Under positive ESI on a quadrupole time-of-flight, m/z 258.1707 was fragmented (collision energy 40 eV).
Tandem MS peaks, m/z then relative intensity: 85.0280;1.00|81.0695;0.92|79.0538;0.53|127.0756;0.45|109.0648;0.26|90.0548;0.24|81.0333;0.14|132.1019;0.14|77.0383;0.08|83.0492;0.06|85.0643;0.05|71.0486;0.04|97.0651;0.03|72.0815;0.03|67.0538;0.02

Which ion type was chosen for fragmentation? [M+H]+
Elemental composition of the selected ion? C13H24NO4+
Which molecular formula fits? C13H23NO4
Functional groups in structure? ester; amide; methoxy
Which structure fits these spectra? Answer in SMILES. COC(=O)CN(C(=O)CCC1CCCO1)C(C)C
